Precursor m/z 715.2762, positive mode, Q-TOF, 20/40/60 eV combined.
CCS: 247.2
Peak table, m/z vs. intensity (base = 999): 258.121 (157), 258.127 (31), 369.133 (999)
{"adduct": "[2M+Na]+", "formula": "C17H19FN4O3", "precursor_ion": "C34H38F2N8NaO6+"}
